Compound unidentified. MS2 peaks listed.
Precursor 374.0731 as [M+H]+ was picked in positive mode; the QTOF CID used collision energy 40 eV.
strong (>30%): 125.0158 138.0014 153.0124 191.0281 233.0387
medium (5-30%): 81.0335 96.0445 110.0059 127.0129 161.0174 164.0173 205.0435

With [M+H]+ as the ion type, we get M = 374.0731 - 1.0073 = 373.0658.
Mass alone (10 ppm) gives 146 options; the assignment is C18H16ClN3O2S, error +1.7 ppm, RDBE 12.
Major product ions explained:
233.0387 C11H9N2O2S+, loss of C7H8ClN
191.0281 C9H7N2OS+, loss of C9H10ClNO
153.0124 C6H5N2OS+, loss of C12H12ClNO
138.0014 C6H4NOS+, loss of C12H13ClN2O
125.0158 C7H6Cl+, loss of C11H11N3O2S; chlorobenzyl
Likely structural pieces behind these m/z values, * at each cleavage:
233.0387 *C(=O)c1cccnc1SCc1cc(C)on1
191.0281 *c1cc(CSc2ncccc2*)no1
153.0124 *NC(=O)c1cccnc1S*
138.0014 *Sc1ncccc1C(*)=O
Final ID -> Cc1cc(CSc2ncccc2C(=O)NCc2cccc(Cl)c2)no1 | C18H16ClN3O2S
